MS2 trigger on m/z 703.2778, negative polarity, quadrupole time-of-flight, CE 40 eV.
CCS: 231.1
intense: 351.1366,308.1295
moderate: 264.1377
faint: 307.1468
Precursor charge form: [2M-H]-. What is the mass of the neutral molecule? 352.1423. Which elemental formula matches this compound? C20H20N2O4. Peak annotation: 351.1366 C20H19N2O4-; 308.1295 C19H18NO3-; 264.1377 C18H18NO-. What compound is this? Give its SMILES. NC(=O)C1(c2ccccc2)CCN(C(=O)c2ccc(C(=O)O)cc2)CC1.
